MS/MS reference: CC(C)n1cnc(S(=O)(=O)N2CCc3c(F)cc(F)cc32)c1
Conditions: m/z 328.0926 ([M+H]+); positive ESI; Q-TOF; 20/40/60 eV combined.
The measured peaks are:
[{114.9968, 3}, {127.0363, 15}, {130.9917, 4}, {136.0563, 2}, {154.0472, 96}, {155.0548, 100}, {157.0438, 4}, {173.0387, 23}, {175.0548, 8}, {191.0492, 2}, {286.0465, 2}, {328.0935, 56}]
